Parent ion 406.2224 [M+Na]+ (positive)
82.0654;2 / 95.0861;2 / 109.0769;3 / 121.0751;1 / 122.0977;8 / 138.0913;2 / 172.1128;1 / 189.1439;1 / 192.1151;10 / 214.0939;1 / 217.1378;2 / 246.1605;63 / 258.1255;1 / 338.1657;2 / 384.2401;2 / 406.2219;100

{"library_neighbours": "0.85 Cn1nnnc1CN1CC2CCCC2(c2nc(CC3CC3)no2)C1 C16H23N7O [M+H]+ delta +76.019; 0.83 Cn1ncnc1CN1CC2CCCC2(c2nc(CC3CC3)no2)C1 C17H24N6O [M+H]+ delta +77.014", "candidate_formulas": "C17H37NO6S (-2.6 ppm), C21H29N5O2 (+2.8 ppm), C14H34N5O5P (+8.9 ppm); 35 CHNOPSFCl formulas within 10 ppm", "formula": "C21H29N5O2", "fragments": "246.1605 C14H20N3O+; 192.1151 C10H14N3O+; 122.0977 C8H12N+", "smiles": "C1CCC2CN(Cc3nc(C4CCCC4)no3)CC12c1nc(CC2CC2)no1", "instrument": "Bruker timsTOF Pro 2", "collision_energy": "stepped 20/40/60 eV", "ccs": "278.0"}
